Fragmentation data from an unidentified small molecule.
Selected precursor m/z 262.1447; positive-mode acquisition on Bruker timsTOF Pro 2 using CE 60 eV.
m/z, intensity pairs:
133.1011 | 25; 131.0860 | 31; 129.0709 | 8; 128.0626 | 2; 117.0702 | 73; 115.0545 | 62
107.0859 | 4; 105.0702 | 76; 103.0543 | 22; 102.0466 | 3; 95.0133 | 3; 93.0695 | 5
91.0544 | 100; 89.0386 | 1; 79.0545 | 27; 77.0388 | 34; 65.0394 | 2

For [M+H]+ the neutral molecule weighs 262.1447 - 1.0073 = 261.1374.
Of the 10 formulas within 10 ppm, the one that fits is C15H19NO3 (+3.6 ppm, RDBE 7).
Candidate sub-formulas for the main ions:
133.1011 C10H13+, loss of C5H7NO3
131.0860 C10H11+, loss of C5H9NO3
117.0702 C9H9+, loss of C6H11NO3
115.0545 C9H7+, loss of C6H13NO3
105.0702 C8H9+, loss of C7H11NO3
91.0544 C7H7+, loss of C8H13NO3; benzyl/tropylium
77.0388 C6H5+, loss of C9H15NO3; phenyl
Best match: 1-{[2-(2,4-dimethylphenyl)ethyl]carbamoyl}cyclopropane-1-carboxylic acid (C15H19NO3), SMILES c1c(C)ccc(CCNC(=O)C2(C(=O)O)CC2)c1C
